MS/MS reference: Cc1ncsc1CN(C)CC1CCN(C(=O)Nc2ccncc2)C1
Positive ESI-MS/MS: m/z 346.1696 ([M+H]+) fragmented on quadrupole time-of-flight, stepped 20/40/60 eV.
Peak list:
[226.1382,999] | [121.0405,838] | [112.0225,510] | [125.1083,75] | [115.1239,45] | [85.0112,44] | [84.0812,31]
